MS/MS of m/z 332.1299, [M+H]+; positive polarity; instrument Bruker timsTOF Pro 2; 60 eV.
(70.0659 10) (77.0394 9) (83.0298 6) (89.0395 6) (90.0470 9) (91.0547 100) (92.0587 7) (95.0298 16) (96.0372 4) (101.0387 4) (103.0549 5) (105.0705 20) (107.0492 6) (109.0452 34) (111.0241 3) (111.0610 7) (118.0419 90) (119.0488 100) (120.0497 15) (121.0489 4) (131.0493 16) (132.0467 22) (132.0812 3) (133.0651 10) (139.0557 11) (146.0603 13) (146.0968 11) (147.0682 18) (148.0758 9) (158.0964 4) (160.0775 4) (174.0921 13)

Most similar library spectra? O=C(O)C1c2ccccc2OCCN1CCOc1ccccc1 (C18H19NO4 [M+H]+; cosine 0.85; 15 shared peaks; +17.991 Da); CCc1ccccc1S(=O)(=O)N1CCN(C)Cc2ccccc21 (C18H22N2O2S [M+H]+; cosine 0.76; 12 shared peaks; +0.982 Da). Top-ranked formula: C18H18FNO4. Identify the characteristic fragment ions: 109.0452 = fluorobenzyl; 91.0547 = benzyl/tropylium. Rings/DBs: 10. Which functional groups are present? carboxylic acid; tertiary amine; benzene ring; aryl fluoride. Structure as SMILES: O=C(O)C1c2ccccc2OCCN1CCOc1ccccc1F.
